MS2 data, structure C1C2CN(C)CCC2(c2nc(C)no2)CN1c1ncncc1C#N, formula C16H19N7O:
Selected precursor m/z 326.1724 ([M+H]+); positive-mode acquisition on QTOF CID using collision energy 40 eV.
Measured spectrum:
94.0656 , 17 C6H8N+
108.0812 , 36 C7H10N+
120.0815 , 45 C8H10N+
122.0968 , 32 C8H12N+
133.0513 , 43 C6H5N4+
138.0920 , 20
150.0925 , 27 C9H12NO+
151.0881 , 25 C8H11N2O+
170.0719 , 22 C10H8N3+
171.0682 , 21 C9H7N4+
184.0772 , 16
185.0829 , 25 C10H9N4+
197.0834 , 100 C11H9N4+
199.0989 , 71 C11H11N4+
211.0985 , 16 C12H11N4+
225.1029 , 22
240.1252 , 73 C13H14N5+
242.1405 , 16 C13H16N5+
269.1515 , 17 C14H17N6+
326.1738 , 50 C16H20N7O+
Ion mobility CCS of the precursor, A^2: 175.6
